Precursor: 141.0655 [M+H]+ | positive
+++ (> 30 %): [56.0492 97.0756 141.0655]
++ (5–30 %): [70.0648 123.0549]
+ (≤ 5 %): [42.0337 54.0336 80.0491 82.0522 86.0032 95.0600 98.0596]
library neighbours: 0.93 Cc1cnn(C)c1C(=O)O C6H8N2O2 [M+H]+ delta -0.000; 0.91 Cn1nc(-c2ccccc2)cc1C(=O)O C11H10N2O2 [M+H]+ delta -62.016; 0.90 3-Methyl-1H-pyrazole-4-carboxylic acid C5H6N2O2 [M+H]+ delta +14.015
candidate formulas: C6H8N2O2 (-2.5 ppm)
formula: C6H8N2O2
fragments: 123.0549 C6H7N2O+, 97.0756 C5H9N2+
smiles: Cc1c(C(=O)O)cnn1C
instrument: Orbitrap ID-X
collision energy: NCE 30
